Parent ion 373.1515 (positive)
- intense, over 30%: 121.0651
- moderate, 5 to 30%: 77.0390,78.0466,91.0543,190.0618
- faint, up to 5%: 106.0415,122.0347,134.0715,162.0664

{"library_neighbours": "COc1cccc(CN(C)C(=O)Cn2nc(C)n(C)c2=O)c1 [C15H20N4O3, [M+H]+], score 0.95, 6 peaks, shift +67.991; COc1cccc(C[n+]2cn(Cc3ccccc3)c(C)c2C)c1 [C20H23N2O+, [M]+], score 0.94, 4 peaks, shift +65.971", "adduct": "[M+H]+", "neutral_mass": "372.1434", "formula": "C18H20N4O5", "fragments": "190.0618 C9H8N3O2+, 162.0664 C8H8N3O+, 121.0651 C8H9O+, 91.0543 C7H7+, 78.0466 C6H6+, 77.0390 C6H5+", "rdbe": "11", "smiles": "COc1ccc(CN2CC(C(=O)Nc3ccn(CC(=O)O)n3)CC2=O)cc1", "instrument": "Bruker timsTOF Pro 2", "collision_energy": "60 eV", "ccs": "185.8"}
